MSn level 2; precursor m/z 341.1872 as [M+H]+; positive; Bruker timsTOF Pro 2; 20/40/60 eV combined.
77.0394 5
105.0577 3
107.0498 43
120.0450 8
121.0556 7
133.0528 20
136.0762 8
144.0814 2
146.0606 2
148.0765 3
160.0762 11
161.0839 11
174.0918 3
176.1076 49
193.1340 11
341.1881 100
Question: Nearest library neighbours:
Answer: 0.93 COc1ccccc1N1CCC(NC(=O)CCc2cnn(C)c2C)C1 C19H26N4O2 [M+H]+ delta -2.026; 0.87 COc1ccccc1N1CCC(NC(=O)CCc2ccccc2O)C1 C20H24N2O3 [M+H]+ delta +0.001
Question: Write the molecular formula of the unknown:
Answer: C20H24N2O3
Question: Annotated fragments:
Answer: 193.1340 C11H17N2O+, 176.1076 C11H14NO+, 161.0839 C10H11NO+, 160.0762 C10H10NO+, 136.0762 C8H10NO+, 133.0528 C8H7NO+, 120.0450 C7H6NO+, 107.0498 C7H7O+
Question: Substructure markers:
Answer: 107.0498 = hydroxybenzyl; 77.0394 = phenyl
Question: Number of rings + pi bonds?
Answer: 10
Question: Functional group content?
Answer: amide, phenol, methoxy, aniline nitrogen, benzene ring, pyrrolidine
Question: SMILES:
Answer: COc1ccccc1N1CCC(NC(=O)CCc2ccc(O)cc2)C1
Question: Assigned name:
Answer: 3-(4-hydroxyphenyl)-N-[1-(2-methoxyphenyl)pyrrolidin-3-yl]propanamide
